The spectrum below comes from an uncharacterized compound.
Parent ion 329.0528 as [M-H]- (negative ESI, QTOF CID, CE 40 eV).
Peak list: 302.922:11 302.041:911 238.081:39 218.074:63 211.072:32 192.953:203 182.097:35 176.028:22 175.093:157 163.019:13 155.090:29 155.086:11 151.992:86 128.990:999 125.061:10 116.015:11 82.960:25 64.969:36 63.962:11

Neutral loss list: CHN (hydrogen cyanide) to 302.041
Formula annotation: C14H16ClFN2O2S
Give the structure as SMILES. N#CC(NS(=O)(=O)c1cccc(Cl)c1F)C1CCCCC1
Compound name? 3-chloro-N-[cyano(cyclohexyl)methyl]-2-fluorobenzene-1-sulfonamide
